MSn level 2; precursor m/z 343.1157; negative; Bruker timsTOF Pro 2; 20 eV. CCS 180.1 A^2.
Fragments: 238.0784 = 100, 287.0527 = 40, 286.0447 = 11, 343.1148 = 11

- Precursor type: [M-H]-
- Neutral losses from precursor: C4H8 (butene) to 287.0527
- What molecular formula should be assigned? C15H24N2O3S2
- Which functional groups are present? aniline nitrogen, sulfonamide, benzene ring, pyrrolidine
- Proposed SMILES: CC(C)(C)S(=O)Cc1cccc(NS(=O)(=O)N2CCCC2)c1
